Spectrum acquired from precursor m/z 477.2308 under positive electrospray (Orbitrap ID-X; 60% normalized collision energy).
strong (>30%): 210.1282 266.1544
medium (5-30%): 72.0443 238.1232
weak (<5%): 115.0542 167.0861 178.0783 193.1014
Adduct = [M+H]+
Formula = C29H33ClN2O2
Name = loperamide
Smiles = c1ccccc1C(CCN1CCC(O)(c2ccc(Cl)cc2)CC1)(C(=O)N(C)C)c1ccccc1
